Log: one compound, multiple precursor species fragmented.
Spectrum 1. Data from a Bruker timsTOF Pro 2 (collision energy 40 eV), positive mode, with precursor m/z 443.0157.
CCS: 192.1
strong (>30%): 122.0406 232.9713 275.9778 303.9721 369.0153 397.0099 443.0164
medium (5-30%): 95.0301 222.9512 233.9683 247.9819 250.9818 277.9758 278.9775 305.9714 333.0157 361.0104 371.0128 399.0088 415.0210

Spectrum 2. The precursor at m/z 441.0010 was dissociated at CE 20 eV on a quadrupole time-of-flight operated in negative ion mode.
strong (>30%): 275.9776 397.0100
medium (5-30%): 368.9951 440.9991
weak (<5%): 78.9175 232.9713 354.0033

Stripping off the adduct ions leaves 442.0084 from 443.0157 as [M+H]+, 442.0083 from 441.0010 as [M-H]-.
{"formula": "C19H12BrFN4O3", "fragments": "from the [M-H]- precursor, 397.0100 C18H11BrFN4O-", "smiles": "O=C(O)CCc1nc2ccc(Br)cc2c2nc(=O)c(-c3ccc(F)cc3)nn12"}
